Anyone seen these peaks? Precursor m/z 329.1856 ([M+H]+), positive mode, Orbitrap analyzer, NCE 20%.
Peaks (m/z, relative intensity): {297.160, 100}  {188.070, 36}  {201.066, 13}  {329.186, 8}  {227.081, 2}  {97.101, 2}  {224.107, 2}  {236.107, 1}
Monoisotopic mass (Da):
328.1787
Can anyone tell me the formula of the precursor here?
C19H25N2O3+
Label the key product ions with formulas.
297.160 C18H21N2O2+, 201.066 C11H9N2O2+, 188.070 C11H10NO2+
Interpret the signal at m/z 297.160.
C18H21N2O2+
What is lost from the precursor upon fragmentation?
CH4O (methanol) to 297.160
Provide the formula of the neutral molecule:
C19H24N2O3
Note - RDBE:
9
Functional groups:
ester, amide, methoxy, benzene ring, indole, piperidine
Best-matching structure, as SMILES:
COC(=O)c1cn(CC(=O)N2C(C)CCCC2C)c2ccccc12
